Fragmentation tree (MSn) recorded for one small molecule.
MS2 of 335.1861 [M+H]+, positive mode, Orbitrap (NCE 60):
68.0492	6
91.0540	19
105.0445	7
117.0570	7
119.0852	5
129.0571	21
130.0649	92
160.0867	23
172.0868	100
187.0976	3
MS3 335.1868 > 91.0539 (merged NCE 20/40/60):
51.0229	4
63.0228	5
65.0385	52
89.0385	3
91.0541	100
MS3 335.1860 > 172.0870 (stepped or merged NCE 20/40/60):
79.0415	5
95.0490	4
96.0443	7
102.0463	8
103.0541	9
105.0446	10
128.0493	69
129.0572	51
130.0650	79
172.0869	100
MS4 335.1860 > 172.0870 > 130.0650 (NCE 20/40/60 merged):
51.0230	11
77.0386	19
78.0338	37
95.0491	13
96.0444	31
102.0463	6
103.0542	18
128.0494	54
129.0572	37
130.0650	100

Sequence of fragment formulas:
C20H23N4O+ -(C13H16N4O)-> C7H7+
C20H23N4O+ -(C10H13NO)-> C10H10N3+ -(CH2N2)-> C9H8N+
Molecular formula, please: C20H22N4O. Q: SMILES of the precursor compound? CCC(C(=O)NCc1cc(-c2ccccn2)nn1C)c1ccccc1.
